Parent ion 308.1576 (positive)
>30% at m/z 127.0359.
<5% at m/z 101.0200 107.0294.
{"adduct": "[M+H]+", "neutral_mass": "307.1496", "formula": "C16H19F2N3O", "smiles": "Cc1nnc(CN(Cc2cc(F)ccc2F)C2CCCC2)o1", "name": "N-[(2,5-difluorophenyl)methyl]-N-[(5-methyl-1,3,4-oxadiazol-2-yl)methyl]cyclopentanamine", "instrument": "Bruker timsTOF Pro 2", "collision_energy": "60 eV", "ccs": "167.2"}
